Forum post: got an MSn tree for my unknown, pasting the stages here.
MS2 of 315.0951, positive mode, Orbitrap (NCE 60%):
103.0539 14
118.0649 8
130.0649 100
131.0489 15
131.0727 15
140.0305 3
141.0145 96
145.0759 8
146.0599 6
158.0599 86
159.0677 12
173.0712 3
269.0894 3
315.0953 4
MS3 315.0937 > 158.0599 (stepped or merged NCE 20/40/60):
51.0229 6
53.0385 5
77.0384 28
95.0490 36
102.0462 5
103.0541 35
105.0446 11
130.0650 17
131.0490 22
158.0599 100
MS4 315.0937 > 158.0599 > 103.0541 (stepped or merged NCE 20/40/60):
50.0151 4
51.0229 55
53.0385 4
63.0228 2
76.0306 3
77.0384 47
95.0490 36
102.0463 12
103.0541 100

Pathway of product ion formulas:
C17H13F2N2O2+ -(C7H5F2NO)-> C10H8NO+ -(C2HNO)-> C8H7+
The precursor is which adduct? [M+H]+
Molecular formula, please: C17H12F2N2O2
What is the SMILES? O=C(NCc1ccc(-c2ccoc2)nc1)c1c(F)cccc1F
